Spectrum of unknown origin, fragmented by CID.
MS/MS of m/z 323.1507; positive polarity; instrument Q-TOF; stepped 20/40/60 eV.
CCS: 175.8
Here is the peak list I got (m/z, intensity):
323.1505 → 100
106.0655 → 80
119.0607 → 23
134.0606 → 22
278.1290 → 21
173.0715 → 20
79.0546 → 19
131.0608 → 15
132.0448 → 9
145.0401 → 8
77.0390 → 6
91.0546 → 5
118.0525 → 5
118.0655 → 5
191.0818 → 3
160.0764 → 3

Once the [M+H]+ adduct is accounted for, M = 323.1507 - 1.0073 = 322.1434 Da.
With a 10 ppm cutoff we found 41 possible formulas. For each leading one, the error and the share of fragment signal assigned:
C18H18N4O2 +1.4 ppm, 100%
C15H19FN4O3 -2.2 ppm, 92%
C16H23N2O3P -3.7 ppm, 92%
Consensus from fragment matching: C18H18N4O2 (+1.4 ppm error, RDBE 12).
Candidate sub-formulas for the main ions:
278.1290 C17H16N3O+, loss of formamide (or NH3 + CO) (CH3NO)
173.0715 C10H9N2O+, loss of C8H10N2O
134.0606 C8H8NO+, loss of C10H11N3O
131.0608 C8H7N2+, loss of C10H12N2O2
119.0607 C7H7N2+, loss of C11H12N2O2
106.0655 C7H8N+, loss of C11H11N3O2
79.0546 C6H7+, loss of C12H12N4O2
Matched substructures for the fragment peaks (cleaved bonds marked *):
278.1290 *C(NC(=O)CCn1cnc2ccccc21)c1ccccc1
173.0715 *C(=O)CCn1cnc2ccccc21
134.0606 *C(C(N)=O)c1ccccc1
131.0608 *Cn1cnc2ccccc21
Identified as c12ccccc1n(CCC(=O)NC(C(N)=O)c1ccccc1)cn2 (molecular formula C18H18N4O2).
